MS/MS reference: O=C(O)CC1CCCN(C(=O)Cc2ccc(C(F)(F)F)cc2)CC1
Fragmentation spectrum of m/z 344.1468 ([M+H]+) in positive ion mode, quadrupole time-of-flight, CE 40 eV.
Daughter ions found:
- 95.086 (4);
- 96.081 (99);
- 98.097 (4);
- 112.113 (6);
- 123.081 (6);
- 140.108 (100);
- 158.118 (24);
- 159.042 (81)
